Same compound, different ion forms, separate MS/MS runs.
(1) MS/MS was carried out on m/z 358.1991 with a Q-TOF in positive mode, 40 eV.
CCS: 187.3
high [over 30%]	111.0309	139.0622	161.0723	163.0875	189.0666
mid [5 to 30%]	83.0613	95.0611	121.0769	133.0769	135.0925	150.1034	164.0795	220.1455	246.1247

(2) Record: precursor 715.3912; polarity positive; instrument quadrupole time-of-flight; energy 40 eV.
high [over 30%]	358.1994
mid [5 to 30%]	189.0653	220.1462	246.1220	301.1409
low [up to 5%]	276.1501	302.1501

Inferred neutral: 357.1918 from 358.1991 as [M+H]+; 357.1920 from 715.3912 as [2M+H]+
Molecular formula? C17H23N7O2. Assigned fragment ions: from the [2M+H]+ precursor, 358.1994 C17H24N7O2+; 301.1409 C14H17N6O2+; 220.1462 C12H18N3O+; 189.0653 C10H9N2O2+. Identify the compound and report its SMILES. CCn1cnnc1NC(=O)C1CCC(=O)N(C2CC2)C1c1nccn1C.
